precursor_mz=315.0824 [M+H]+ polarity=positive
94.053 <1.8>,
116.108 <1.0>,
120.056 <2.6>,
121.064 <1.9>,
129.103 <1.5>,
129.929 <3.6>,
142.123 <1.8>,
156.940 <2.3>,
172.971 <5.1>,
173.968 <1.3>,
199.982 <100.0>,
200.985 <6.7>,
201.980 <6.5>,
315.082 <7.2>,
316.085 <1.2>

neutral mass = 314.0742
formula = C12H19BrN4O
fragments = 199.982 C6H7BrN3+
smiles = COCCN(CCNc1ncncc1Br)C1CC1
instrument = Bruker timsTOF Pro 2
collision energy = 20/40/60 eV combined
